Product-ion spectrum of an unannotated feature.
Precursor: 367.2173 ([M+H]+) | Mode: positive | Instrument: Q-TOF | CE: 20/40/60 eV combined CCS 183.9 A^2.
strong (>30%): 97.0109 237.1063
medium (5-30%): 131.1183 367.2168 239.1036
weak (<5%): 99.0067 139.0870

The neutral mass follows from [M+H]+ as 367.2173 - 1.0073 = 366.2100 Da.
formula_candidates=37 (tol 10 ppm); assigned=C18H30N4O2S; error=+2.9 ppm; rdbe=6
Given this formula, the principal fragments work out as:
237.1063 C12H17N2OS+, loss of C6H14N2O
131.1183 C6H15N2O+, loss of C12H16N2OS
97.0109 C5H5S+, loss of C13H26N4O2
Verdict: CCNC(=O)CN(CC)C(=O)NCC1CCCN(Cc2cccs2)C1 (formula C18H30N4O2S).
